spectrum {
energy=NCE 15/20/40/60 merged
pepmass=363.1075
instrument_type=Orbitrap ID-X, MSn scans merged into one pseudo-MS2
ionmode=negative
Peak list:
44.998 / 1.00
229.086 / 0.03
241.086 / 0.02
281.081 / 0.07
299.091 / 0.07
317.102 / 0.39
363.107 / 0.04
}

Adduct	[M+HCOO]-
Formula	C17H18O6
Smiles	C(Cc1ccccc1)c1cc(=O)c2c(o1)C(O)C(O)C(O)C2O
Name	Agarotetrol
Reported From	Aquilaria sinensis, Aquilaria malaccensis
